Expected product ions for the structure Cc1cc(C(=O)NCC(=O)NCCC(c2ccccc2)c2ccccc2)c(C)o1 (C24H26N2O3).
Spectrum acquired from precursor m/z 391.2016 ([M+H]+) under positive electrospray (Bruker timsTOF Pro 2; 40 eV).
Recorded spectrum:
**low** 195.117 [C15H15+],81.034 [C5H5O+]
**mid** 212.144 [C15H18N+],167.086 [C13H11+],117.070 [C9H9+],91.054 [C7H7+]
**high** 123.045 [C7H7O2+]
